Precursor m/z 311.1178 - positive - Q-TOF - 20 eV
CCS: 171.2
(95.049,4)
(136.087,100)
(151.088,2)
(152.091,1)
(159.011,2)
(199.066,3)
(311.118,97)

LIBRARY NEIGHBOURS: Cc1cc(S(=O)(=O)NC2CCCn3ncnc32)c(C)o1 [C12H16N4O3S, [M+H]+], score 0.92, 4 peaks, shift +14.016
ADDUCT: [M+H]+
NEUTRAL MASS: 310.1100
CANDIDATE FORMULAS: C13H18N4O3S (+1.8 ppm), C10H19FN4O4S (-1.9 ppm), C7H18ClF3N6O2 (-8.6 ppm), C16H20FO3P (-9.3 ppm), C10H20Cl2N6O (+9.5 ppm); 46 CHNOPSFCl formulas within 10 ppm
FORMULA: C13H18N4O3S
SMILES: Cc1nc2n(n1)CCCC2NS(=O)(=O)c1cc(C)oc1C
